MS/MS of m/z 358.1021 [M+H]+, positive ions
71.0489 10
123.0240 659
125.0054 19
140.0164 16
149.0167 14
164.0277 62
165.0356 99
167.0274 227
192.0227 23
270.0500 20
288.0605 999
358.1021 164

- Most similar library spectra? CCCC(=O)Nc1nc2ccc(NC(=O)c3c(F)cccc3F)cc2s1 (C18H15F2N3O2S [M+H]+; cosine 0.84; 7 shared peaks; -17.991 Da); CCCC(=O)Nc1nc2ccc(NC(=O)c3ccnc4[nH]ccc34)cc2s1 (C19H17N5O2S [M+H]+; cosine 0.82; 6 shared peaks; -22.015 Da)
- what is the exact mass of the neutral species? 357.0947
- Candidate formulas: C9H18F2N7O2PS (0.0 ppm), C18H16FN3O2S (+0.3 ppm), C18H13F6N (-1.1 ppm), C13H11F4N7O (-3.6 ppm); 52 CHNOPSFCl formulas within 5 ppm
- Proposed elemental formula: C18H16FN3O2S
- Fragmentation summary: 288.0605 C14H11FN3OS+, 164.0277 C7H6N3S+, 123.0240 C7H4FO+
- SMILES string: CCCC(=O)Nc1nc2ccc(NC(=O)c3ccccc3F)cc2s1
- MS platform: Orbitrap ID-X
- CE: NCE 20/30/60 merged
